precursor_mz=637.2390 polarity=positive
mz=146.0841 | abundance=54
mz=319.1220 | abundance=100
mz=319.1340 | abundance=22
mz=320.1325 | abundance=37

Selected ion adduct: [2M+H]+. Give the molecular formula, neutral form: C15H18N4O2S. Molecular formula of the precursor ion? C30H37N8O4S2+. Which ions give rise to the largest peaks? 319.1220 C15H19N4O2S+; 146.0841 C9H10N2+. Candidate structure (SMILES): Cc1cccn2cc(CS(=O)Cc3noc(C(C)C)n3)nc12. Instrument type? Bruker timsTOF Pro 2. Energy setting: 40 eV. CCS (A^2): 245.2.
